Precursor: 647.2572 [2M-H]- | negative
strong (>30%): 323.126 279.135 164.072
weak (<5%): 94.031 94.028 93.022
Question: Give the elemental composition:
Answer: C15H20N2O6
Question: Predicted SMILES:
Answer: COCCC(NC(=O)c1ccnc(OC2CCOC2)c1)C(=O)O
Question: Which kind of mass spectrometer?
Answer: Bruker timsTOF Pro 2
Question: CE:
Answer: stepped 20/40/60 eV
Question: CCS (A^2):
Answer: 258.0
